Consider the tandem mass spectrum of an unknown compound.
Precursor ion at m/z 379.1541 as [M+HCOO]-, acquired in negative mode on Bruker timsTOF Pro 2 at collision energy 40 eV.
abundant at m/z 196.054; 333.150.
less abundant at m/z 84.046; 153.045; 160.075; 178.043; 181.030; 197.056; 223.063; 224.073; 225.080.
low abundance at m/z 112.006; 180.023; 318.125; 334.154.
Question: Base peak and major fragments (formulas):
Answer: 333.150 C17H22ClN4O-; 225.080 C11H14ClN2O-; 196.054 C10H11ClNO-; 180.023 C9H7ClNO-; 178.043 C10H9ClN-; 160.075 C10H10NO-; 84.046 C4H6NO-
Question: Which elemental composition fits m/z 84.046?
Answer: C4H6NO-
Question: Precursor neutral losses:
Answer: CH2O2 (formic acid from the adduct) to 333.150
Question: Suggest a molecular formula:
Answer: C17H23ClN4O
Question: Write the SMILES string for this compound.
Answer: CCn1nccc1CN(C)CC(=O)NC(C)c1ccc(Cl)cc1
